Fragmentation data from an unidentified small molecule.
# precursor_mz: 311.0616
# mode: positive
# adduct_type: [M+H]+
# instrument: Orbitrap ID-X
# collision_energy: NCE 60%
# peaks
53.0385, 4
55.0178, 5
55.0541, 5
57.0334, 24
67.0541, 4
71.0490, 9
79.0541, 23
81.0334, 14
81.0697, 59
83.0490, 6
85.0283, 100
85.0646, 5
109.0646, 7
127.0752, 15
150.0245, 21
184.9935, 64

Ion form [M+H]+; neutral M computed as 311.0616 - 1.0073 = 310.0543.
Mass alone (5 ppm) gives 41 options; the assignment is C14H15ClN2O2S, error +0.2 ppm, RDBE 8.
Candidate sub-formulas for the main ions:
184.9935 C7H6ClN2S+, loss of C7H10O2
150.0245 C7H6N2S+, loss of C7H10ClO2
127.0752 C7H11O2+, loss of C7H5ClN2S
85.0283 C4H5O2+, loss of C10H11ClN2S
81.0697 C6H9+, loss of C8H7ClN2O2S
79.0541 C6H7+, loss of C8H9ClN2O2S
57.0334 C3H5O+, loss of C11H11ClN2OS
The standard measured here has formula C14H15ClN2O2S and structure O=C(CCC1CCCO1)Nc1nc2ccc(Cl)cc2s1.
